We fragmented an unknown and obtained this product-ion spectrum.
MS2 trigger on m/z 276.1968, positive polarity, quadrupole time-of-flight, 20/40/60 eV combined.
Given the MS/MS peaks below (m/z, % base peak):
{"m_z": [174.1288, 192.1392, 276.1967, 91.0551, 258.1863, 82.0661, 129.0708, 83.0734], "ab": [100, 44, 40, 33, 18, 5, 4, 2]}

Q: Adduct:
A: [M+H]+
Q: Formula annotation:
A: C17H25NO2
Q: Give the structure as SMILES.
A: CCC(C)C(=O)N1CCCC(CO)(c2ccccc2)C1
